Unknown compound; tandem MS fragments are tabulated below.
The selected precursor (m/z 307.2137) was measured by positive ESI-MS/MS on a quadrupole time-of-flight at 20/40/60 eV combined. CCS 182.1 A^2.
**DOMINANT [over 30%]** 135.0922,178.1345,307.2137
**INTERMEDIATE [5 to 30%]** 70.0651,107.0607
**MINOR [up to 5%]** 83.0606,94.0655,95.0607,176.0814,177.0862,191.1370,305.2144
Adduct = [M+H]+
Formula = C16H26N4O2
Groups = amide; tertiary amine; piperidine; morpholine; pyrazole
Smiles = O=C(CN1CCC(c2cnn(C)c2)CC1)N1CCOC(C)C1
